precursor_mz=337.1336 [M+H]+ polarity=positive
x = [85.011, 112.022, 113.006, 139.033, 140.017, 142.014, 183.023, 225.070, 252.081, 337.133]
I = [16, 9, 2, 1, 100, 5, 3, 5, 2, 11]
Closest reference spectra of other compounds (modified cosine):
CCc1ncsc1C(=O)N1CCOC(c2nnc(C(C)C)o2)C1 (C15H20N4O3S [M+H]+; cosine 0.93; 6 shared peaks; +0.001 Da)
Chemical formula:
C15H20N4O3S
Any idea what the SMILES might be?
CCc1ncsc1C(=O)N1CCOCC1c1nnc(C(C)C)o1
MS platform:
Bruker timsTOF Pro 2
Which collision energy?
20/40/60 eV combined
Collision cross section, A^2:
183.2
